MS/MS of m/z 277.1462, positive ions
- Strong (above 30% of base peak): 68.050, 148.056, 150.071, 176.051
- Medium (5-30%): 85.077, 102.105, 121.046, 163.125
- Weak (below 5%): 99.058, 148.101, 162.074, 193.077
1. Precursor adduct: [M+H]+
2. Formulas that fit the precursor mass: C14H17FN4O (+1.0 ppm), C13H24O4S (-2.2 ppm), C11H18F2N4O2 (-3.1 ppm), C17H16N4 (+5.2 ppm), C15H26Cl2 (-8.1 ppm); 16 CHNOPSFCl formulas within 10 ppm
3. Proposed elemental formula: C14H17FN4O
4. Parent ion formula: C14H18FN4O+
5. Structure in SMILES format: Cc1ccc(F)c2[nH]c(C(=O)N3CC(N)C(N)C3)cc12
6. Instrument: Bruker timsTOF Pro 2
7. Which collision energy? 40 eV
8. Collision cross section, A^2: 170.7
